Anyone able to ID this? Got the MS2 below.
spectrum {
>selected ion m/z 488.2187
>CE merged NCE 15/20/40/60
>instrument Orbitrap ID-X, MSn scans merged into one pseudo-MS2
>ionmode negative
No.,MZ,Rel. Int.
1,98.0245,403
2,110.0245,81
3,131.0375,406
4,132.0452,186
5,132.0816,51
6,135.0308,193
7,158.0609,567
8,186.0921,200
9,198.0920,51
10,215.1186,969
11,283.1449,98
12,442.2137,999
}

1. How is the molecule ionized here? [M+HCOO]-
2. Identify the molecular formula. C27H29N3O3
3. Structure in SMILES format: C1(C2CCN(C(=O)C3CC(=O)N(c4ccc5c(c4)CCC5)C3)CC2)C(=O)Nc2ccccc21
